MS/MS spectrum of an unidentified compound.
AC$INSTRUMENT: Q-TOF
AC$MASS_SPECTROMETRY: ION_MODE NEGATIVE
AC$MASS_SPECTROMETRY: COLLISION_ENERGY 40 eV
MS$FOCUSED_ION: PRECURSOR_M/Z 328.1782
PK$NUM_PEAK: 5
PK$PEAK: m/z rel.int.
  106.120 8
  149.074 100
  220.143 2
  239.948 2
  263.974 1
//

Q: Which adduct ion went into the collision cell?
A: [M-H]-
Q: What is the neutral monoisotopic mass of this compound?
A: 329.1852
Q: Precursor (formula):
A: C17H22N5O2-
Q: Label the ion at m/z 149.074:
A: C8H9N2O-
Q: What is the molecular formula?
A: C17H23N5O2
Q: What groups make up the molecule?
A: amide; alcohol
Q: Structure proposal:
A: Cn1cnnc1C1CC(O)C(CNC(=O)c2[nH]ccc2C2CC2)C1
